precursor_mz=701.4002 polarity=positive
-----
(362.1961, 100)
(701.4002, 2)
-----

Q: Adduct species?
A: [2M+Na]+
Q: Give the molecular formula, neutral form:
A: C19H25N5O
Q: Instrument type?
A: Bruker timsTOF Pro 2
Q: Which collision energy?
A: 20 eV
Q: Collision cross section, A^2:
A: 289.6
